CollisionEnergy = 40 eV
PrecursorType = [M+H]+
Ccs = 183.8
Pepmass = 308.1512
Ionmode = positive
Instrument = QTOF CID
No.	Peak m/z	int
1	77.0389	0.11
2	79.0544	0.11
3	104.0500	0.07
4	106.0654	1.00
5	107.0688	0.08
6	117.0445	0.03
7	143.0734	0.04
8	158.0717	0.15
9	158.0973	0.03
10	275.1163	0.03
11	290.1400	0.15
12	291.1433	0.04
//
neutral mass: 307.1433
precursor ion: C17H18N5O+
fragments: 290.1400 C17H16N5+, 158.0717 C9H8N3+, 106.0654 C7H8N+, 79.0544 C6H7+, 77.0389 C6H5+
neutral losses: H2O (water) to 290.1400
diagnostic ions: 77.0389 = phenyl
formula: C17H17N5O
rdbe: 12
groups: amide; benzene ring; pyridine
smiles: C(C)c1ccnc(C(=O)Nc2cccc(-c3ncn(C)n3)c2)c1
name: 4-ethyl-N-[3-(1-methyl-1H-1,2,4-triazol-3-yl)phenyl]pyridine-2-carboxamide
